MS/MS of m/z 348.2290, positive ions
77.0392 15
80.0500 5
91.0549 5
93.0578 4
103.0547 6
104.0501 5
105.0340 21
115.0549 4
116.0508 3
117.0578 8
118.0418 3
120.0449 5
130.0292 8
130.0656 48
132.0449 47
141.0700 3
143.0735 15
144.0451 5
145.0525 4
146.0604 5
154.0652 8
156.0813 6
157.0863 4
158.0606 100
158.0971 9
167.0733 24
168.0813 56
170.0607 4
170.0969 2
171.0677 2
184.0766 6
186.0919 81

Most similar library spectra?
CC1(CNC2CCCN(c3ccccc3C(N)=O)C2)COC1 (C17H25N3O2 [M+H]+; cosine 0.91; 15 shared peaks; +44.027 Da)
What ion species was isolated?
[M+H]+
Neutral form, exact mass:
347.2209
Give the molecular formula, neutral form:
C19H29N3O3
Can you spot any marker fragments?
105.0340 = benzoyl; 77.0392 = phenyl
In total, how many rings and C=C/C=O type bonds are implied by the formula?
7
Known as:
2-(3-{[(4-methoxyoxan-4-yl)methyl]amino}piperidin-1-yl)benzamide
SMILES:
COC1(CNC2CCCN(c3ccccc3C(N)=O)C2)CCOCC1
Instrument:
Bruker timsTOF Pro 2
Which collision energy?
60 eV
CCS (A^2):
182.0
